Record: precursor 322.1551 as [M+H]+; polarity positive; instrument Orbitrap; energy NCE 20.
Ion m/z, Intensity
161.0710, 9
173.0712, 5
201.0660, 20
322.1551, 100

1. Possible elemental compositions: C19H19N3O2 (+0.3 ppm), C13H24ClF4NO (-1.3 ppm), C14H20ClN7 (+3.0 ppm), C17H24NO3P (-4.8 ppm); 17 CHNOPSFCl formulas within 5 ppm
2. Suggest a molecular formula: C19H19N3O2
3. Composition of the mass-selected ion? C19H20N3O2+
4. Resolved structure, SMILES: CCc1ccccc1NC(=O)COc1nc(C)nc2ccccc12
